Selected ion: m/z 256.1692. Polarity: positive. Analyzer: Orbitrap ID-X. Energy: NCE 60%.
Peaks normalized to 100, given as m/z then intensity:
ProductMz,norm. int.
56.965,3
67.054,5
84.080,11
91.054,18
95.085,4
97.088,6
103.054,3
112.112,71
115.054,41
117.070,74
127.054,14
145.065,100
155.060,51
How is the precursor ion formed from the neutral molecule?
[M+H-H2O]+
Which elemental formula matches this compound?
C17H23NO2
Predicted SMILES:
CC(C)(O)C1CCCN1C(=O)C1CC1c1ccccc1
